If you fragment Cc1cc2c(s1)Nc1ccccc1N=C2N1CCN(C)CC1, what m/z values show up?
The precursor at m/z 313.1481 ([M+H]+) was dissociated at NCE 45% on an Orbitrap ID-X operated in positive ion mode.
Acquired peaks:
m/z 42.034: 6% [C2H4N+], 58.065: 3% [C3H8N+], 84.081: 43% [C5H10N+], 169.076: 3% [C11H9N2+], 180.068: 3%, 198.024: 9% [C11H6N2S+], 213.048: 24% [C12H9N2S+], 222.102: 2%, 223.110: 2%, 256.090: 100% [C14H14N3S+], 282.106: 13% [C16H16N3S+], 313.148: 2% [C17H21N4S+]
